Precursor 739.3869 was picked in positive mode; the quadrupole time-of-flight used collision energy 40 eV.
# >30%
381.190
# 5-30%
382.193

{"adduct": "[2M+Na]+", "neutral_mass": "358.2005", "formula": "C19H26N4O3", "precursor_ion": "C38H52N8NaO6+"}
